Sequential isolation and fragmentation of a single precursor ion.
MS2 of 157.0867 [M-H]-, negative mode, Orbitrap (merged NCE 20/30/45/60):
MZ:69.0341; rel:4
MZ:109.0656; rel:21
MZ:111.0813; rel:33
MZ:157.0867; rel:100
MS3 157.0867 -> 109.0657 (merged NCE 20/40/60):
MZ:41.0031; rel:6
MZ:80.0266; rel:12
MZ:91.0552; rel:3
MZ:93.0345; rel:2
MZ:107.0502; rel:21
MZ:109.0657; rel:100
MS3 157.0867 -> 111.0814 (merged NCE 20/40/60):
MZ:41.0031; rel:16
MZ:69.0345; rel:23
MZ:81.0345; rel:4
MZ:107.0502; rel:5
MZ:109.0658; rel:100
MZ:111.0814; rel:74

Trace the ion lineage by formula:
C8H13O3- -(CH4O2)-> C7H9O-
C8H13O3- -(CH2O2)-> C7H11O-
{"formula": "C8H14O3", "smiles": "CC1CCC(O)(C(=O)O)CC1"}
